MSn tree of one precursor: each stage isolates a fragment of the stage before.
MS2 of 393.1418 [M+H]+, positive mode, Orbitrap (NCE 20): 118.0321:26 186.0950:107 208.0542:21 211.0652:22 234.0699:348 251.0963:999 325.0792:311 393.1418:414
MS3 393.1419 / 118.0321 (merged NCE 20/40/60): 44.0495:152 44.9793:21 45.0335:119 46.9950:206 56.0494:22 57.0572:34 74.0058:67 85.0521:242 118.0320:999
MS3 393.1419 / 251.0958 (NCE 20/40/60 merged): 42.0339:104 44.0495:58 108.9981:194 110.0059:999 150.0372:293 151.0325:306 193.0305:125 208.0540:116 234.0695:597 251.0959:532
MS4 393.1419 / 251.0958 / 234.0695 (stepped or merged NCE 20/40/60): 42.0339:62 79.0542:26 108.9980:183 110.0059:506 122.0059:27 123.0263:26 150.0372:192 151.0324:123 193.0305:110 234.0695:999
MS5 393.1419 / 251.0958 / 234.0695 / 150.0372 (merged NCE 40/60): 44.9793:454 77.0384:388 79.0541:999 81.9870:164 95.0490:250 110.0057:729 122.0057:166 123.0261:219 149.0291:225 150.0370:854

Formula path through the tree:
C18H25N4O2S2+, minus C14H17N3OS gives C4H8NOS+
C18H25N4O2S2+, minus C7H10OS gives C11H15N4OS+, minus H3N gives C11H12N3OS+
FORMULA	C18H24N4O2S2
SMILES	O=C(CSC1CCCC1)NCCn1nc(-c2cccs2)n(C2CC2)c1=O
